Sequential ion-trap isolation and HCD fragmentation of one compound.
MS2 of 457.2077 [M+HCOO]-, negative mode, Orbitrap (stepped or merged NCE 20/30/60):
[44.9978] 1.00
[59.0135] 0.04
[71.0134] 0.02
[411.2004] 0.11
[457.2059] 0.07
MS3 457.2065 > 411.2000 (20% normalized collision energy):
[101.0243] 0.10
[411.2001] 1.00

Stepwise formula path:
C22H33O10- -(CH2O2)-> C21H31O8-
What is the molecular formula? C21H32O8. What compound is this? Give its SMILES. C1(CO)OC(OC2CC=C(C)CCC3C(C=C2C)OC(=O)C3C)C(O)C(O)C1O. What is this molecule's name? sonchuside A.
